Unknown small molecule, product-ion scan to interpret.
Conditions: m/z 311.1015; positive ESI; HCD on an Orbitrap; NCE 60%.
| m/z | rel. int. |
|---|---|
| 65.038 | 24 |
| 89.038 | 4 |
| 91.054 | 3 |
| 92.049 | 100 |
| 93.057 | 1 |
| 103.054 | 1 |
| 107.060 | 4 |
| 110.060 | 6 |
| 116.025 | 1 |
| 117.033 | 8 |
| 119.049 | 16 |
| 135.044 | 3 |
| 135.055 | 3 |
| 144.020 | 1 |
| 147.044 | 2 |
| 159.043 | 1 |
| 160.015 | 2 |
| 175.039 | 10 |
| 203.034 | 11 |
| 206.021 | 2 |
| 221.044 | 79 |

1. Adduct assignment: [M+H]+
2. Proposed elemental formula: C17H14N2O4
3. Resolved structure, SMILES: COc1cccc2cc(C(=O)NCc3cccnc3)c(=O)oc12
4. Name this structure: 8-methoxy-2-oxo-N-(3-pyridinylmethyl)-2H-chromene-3-carboxamide
